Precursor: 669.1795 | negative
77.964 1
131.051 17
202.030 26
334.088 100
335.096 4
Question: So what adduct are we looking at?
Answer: [2M-H]-
Question: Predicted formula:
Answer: C15H17N3O4S
Question: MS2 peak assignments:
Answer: 131.051 C9H7O-
Question: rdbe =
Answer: 9
Question: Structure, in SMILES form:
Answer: O=S(=O)(NC1CCc2c(O)cccc21)c1cnn2c1OCCC2
Question: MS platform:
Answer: Bruker timsTOF Pro 2
Question: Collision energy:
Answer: 20/40/60 eV combined
Question: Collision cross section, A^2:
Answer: 238.8
